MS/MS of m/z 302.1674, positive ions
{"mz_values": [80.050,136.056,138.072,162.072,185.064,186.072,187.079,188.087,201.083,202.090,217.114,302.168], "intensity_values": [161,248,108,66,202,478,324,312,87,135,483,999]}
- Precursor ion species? [M+H]+
- So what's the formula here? C17H20FN3O
- What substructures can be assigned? urea; benzene ring; pyridine; aryl fluoride
- What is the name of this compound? 1-[(4-fluorophenyl)(pyridin-3-yl)methyl]-1-methyl-3-(propan-2-yl)urea
- In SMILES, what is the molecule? CC(C)NC(=O)N(C)C(c1ccc(F)cc1)c1cccnc1
- Instrument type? Bruker timsTOF Pro 2
- Energy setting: 20/40/60 eV combined
- Collision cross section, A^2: 175.9
